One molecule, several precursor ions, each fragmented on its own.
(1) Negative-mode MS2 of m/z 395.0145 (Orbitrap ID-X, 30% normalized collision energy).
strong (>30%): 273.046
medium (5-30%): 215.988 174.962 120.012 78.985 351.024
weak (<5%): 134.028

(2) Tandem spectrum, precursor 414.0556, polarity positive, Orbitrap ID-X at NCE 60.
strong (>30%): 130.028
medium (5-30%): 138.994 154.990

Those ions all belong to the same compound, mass 396.0218 from 395.0145 as [M-H]-; 396.0218 from 414.0556 as [M+NH4]+.
FORMULA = C13H17ClN2O6S2
FRAGMENTS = from the [M+NH4]+ precursor, 154.990 C7H4ClO2+; 138.994 C7H4ClO+
SMILES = O=S(=O)(c1cc(Cl)cc(C(=O)O)c1)N1CCCN(S(C)(=O)=O)CC1
